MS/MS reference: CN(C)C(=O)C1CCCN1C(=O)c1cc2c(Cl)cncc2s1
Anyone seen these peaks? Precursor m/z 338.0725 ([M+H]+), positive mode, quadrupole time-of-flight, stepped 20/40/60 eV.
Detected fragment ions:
high: m/z 168.9752 338.0736 [C15H17ClN3O2S+]
mid: m/z 72.0452 [C3H6NO+] 134.0064 [C7H4NS+] 237.0255 [C11H10ClN2S+] 265.0205 [C12H10ClN2OS+]
low: m/z 195.9622 [C8H3ClNOS+] 196.9700 [C8H4ClNOS+]
